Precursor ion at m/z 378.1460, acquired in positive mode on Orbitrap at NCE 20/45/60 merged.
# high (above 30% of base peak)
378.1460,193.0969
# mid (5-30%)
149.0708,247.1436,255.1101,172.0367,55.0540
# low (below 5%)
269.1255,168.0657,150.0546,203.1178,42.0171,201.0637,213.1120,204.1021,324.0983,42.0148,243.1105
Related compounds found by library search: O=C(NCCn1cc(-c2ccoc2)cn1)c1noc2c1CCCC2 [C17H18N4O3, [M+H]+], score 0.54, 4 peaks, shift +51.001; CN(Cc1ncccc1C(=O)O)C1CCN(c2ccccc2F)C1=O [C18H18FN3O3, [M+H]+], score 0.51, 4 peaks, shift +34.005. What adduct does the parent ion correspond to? [M+Na]+. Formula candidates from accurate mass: C16H25N3O4S (+0.6 ppm), C15H23FN5O2P (-1.6 ppm), C11H26ClN7O2S (+3.0 ppm), C15H30ClNO4S (-4.6 ppm); 31 CHNOPSFCl formulas within 5 ppm. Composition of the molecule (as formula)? C16H25N3O4S. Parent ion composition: C16H25N3NaO4S+. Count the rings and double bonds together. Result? 6. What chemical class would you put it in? Pyridines and derivatives / Pyridinecarboxylic acids and derivatives. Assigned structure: Cc1cc(C)n(CC2CC2)c(=O)c1C(=O)NCCS(=O)(=O)N(C)C. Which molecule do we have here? 1-(cyclopropylmethyl)-N-[2-(dimethylsulfamoyl)ethyl]-4,6-dimethyl-2-oxo-1,2-dihydropyridine-3-carboxamide.
